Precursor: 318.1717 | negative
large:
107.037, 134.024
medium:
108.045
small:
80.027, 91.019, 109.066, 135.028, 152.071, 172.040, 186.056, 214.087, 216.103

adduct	[M-H]-
formula	C18H25NO4
groups	carboxylic acid, amide, benzene ring
smiles	CCC(C)Oc1cccc(NC(=O)C2CCCCC2C(=O)O)c1
instrument	Bruker timsTOF Pro 2
collision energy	60 eV
ccs	186.2
